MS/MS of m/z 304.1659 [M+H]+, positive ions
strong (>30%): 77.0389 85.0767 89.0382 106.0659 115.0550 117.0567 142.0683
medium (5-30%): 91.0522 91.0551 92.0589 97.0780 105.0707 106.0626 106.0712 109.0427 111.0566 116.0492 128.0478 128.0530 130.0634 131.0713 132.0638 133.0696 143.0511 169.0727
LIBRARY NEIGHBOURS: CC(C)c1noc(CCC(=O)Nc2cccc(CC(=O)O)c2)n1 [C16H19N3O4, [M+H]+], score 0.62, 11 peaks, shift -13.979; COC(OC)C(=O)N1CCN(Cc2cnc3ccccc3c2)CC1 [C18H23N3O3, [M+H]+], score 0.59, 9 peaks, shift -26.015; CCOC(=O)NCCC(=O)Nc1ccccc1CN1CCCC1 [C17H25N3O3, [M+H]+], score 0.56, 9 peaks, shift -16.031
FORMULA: C16H21N3O3
FRAGMENTS: 106.0659 C7H8N+, 89.0382 C7H5+, 85.0767 C4H9N2+
SMILES: CCCc1noc(CCC(=O)Nc2cccc(COC)c2)n1
INSTRUMENT: Bruker timsTOF Pro 2
COLLISION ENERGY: 60 eV
CCS: 178.4
